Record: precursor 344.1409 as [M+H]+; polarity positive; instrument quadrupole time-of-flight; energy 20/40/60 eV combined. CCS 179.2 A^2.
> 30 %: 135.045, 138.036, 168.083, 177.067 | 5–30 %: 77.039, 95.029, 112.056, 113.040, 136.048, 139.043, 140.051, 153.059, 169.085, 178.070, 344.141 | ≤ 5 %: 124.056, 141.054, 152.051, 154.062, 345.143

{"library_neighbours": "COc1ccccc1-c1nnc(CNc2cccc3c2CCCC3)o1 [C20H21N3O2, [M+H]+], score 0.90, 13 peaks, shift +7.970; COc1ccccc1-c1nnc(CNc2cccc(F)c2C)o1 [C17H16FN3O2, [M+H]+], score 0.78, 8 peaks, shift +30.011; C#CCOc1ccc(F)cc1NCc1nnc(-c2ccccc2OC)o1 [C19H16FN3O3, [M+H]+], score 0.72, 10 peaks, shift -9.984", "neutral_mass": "343.1332", "formula": "C18H18FN3O3", "fragments": "168.083 C9H11FNO+; 153.059 C8H8FNO+; 140.051 C7H7FNO+; 139.043 C7H6FNO+; 138.036 C7H5FNO+; 113.040 C6H6FO+; 112.056 C6H7FN+; 95.029 C6H4F+", "diagnostic_ions": "77.039 = phenyl", "groups": "methoxy, aniline nitrogen, benzene ring, aryl fluoride", "smiles": "CCOc1cc(F)ccc1NCc1nnc(-c2ccccc2OC)o1"}
